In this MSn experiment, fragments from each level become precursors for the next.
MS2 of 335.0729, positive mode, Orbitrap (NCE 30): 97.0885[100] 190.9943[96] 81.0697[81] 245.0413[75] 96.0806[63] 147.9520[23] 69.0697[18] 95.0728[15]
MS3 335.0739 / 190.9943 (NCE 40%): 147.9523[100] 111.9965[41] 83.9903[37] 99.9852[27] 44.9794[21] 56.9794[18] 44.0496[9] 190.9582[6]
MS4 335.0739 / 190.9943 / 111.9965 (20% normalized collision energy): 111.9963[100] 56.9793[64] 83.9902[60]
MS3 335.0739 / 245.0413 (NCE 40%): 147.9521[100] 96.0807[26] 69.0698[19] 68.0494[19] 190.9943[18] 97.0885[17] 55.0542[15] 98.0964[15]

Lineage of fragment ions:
C12H19N2O5S2+, minus C7H12O3 gives C5H7N2O2S2+
C12H19N2O5S2+, minus C3H6O3 gives C9H13N2O2S2+
{"adduct": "[M+H]+", "formula": "C12H18N2O5S2", "smiles": "O=S(=O)(c1csnc1C(=O)O)N1CCCC(COCC)C1"}
